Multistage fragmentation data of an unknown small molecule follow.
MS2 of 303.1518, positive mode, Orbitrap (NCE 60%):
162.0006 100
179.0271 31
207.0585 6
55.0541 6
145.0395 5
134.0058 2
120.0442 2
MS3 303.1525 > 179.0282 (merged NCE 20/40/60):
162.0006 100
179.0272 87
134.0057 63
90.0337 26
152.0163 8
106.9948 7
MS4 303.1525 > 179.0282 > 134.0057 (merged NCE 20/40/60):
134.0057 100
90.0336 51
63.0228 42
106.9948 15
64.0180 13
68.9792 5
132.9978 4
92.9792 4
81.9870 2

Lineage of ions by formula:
C17H23N2OS+ -(C9H16)-> C8H7N2OS+ -(CH3NO)-> C7H4NS+
1. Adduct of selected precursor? [M+H]+
2. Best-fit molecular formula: C17H22N2OS
3. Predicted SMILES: CCSc1nc2ccccc2c(=O)n1C1CCC(C)CC1
4. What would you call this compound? 2-(ethylsulfanyl)-3-(4-methylcyclohexyl)-3,4-dihydroquinazolin-4-one
